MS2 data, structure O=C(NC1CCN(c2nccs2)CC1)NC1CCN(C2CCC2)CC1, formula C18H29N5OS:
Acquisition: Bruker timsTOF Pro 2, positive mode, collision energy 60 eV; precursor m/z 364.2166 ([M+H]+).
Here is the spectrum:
[
84.0805 <37> C5H10N+
86.0061 <7> C3H4NS+
96.0452 <2> C5H6NO+
96.0822 <4> C6H10N+
110.0963 <25> C7H12N+
111.0011 <3> C4H3N2S+
112.0222 <4> C5H6NS+
113.0175 <100> C4H5N2S+
115.0108 <7>
125.0159 <3> C5H5N2S+
127.0871 <17> C6H11N2O+
138.1274 <21> C9H16N+
139.0332 <31> C6H7N2S+
139.0869 <30> C7H11N2O+
167.0646 <24> C8H11N2S+
181.1275 <2>
181.1336 <17> C10H17N2O+
210.0653 <4>
210.0716 <6> C9H12N3OS+
]
Ion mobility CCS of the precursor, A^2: 193.2
